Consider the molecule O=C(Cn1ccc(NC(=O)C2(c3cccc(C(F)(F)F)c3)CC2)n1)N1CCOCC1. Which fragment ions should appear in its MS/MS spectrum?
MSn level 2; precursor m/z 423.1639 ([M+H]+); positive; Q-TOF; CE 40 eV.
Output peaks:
strong (>30%): 100.076 185.058 290.094 308.102 405.155 423.165
medium (5-30%): 128.071 165.052
